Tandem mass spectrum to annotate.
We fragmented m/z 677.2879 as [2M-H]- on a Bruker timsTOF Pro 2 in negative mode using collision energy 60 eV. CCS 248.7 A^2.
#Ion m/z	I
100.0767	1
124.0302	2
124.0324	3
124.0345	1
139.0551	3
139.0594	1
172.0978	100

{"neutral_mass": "339.1482", "formula": "C17H22FNO5", "rdbe": "7", "smiles": "C1(CN(CCC(=O)O)C(=O)Cc2ccc(OC)c(F)c2)CCCO1"}
